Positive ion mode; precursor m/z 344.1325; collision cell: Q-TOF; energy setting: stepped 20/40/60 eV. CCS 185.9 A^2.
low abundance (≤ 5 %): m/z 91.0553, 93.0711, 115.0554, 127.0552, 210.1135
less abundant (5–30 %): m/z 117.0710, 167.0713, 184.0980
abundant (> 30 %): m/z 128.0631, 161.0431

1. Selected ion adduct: [M+H]+
2. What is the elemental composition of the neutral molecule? C19H21NO3S
3. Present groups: carboxylic acid; amide; benzene ring; thiophene
4. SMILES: CC(NC(=O)C12CCC(C(=O)O)(CC1)C2)c1cc2ccccc2s1
5. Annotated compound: 4-{[1-(1-benzothiophen-2-yl)ethyl]carbamoyl}bicyclo[2.2.1]heptane-1-carboxylic acid
